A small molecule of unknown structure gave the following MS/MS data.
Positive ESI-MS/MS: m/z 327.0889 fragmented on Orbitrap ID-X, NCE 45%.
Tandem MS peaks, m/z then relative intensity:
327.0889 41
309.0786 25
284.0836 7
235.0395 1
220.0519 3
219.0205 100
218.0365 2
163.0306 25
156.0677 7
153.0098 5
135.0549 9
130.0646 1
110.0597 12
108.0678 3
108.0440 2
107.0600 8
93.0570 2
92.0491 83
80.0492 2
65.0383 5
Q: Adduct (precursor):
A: [M+H]+
Q: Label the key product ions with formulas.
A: 309.0786 C18H14ClN2O+, 219.0205 C12H8ClO2+, 163.0306 C10H8Cl+, 135.0549 C7H7N2O+, 92.0491 C6H6N+
Q: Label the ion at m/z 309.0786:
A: C18H14ClN2O+
Q: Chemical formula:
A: C18H15ClN2O2
Q: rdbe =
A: 12
Q: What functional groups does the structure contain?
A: amide; benzene ring; pyridine; furan; aryl chloride
Q: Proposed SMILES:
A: Cc1ccc(-c2ccc(C(=O)NCc3cccnc3)o2)cc1Cl
Q: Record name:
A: 5-(3-chloro-4-methylphenyl)-N-(pyridin-3-ylmethyl)furan-2-carboxamide
